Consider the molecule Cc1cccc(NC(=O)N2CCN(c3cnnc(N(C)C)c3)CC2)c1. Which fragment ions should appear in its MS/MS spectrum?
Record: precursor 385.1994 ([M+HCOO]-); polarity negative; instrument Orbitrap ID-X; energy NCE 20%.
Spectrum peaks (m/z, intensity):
**above 30% of base peak** 206.1400 / 339.1928
**5-30%** 106.0656
**below 5%** 44.9977
